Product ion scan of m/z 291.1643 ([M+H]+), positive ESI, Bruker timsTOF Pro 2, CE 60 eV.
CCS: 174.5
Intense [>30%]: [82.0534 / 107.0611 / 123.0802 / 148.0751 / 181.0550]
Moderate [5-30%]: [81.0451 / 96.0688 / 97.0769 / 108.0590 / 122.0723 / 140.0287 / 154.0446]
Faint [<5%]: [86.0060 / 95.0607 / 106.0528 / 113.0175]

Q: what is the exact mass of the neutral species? 290.1565
Any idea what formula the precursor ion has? C15H23N4S+
Dominant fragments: 181.0550 C7H9N4S+, 148.0751 C7H8N4+
Calculated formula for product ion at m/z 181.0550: C7H9N4S+
Mass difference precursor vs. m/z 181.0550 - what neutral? C8H14
Predicted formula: C15H22N4S
How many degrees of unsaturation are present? 7
Present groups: thioether, pyrimidine
Identify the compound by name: 3-[(4,4-dimethylcyclohexyl)sulfanyl]-5,7-dimethyl-[1,2,4]triazolo[4,3-c]pyrimidine
Top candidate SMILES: Cc1cc2nnc(SC3CCC(C)(C)CC3)n2c(C)n1
